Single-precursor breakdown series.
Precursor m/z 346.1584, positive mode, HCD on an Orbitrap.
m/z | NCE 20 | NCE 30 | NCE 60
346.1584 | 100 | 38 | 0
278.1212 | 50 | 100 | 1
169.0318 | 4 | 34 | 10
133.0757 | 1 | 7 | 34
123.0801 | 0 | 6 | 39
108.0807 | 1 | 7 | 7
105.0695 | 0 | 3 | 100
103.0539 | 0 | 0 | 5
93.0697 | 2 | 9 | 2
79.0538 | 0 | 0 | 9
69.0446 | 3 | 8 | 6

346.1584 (C18H24N3O2S+) is most intense at low collision energy but is overtaken by 105.0695 (C8H9+) at high collision energy.
{"adduct": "[M+H]+", "fragments": "278.1212 C15H20NO2S+; 169.0318 C8H9O2S+; 133.0757 C8H9N2+; 105.0695 C8H9+", "formula": "C18H23N3O2S", "smiles": "Cc1ccc(S(=O)(=O)N2C3CCC2CC(n2ccnc2)C3)c(C)c1"}
